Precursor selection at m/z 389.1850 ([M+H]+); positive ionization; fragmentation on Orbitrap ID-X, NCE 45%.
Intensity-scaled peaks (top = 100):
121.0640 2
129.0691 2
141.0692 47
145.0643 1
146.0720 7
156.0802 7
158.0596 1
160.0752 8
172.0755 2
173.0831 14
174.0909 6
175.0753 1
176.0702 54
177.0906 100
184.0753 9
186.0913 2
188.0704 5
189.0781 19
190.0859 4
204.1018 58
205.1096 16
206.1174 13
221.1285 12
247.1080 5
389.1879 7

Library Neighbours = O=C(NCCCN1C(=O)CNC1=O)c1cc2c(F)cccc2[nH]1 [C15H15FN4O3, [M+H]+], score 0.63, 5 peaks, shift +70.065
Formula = C24H24N2O3
Fragments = 204.1018 C12H14NO2+, 189.0781 C11H11NO2+, 177.0906 C11H13O2+, 176.0702 C10H10NO2+, 141.0692 C11H9+
Groups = amide, methoxy, benzene ring
Name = N'-(6,7-dimethoxy-3,4-dihydro-1(2H)-naphthalenylidene)-2-(1-naphthyl)acetohydrazide
Smiles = C1CC(=NNC(=O)Cc2cccc3ccccc23)c2cc(OC)c(OC)cc2C1
